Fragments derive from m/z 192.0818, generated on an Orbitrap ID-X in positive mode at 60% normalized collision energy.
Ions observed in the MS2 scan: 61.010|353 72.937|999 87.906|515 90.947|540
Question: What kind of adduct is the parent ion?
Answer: [M+H-H2O]+
Question: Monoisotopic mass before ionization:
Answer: 209.0852
Question: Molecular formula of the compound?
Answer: C11H12FNO2
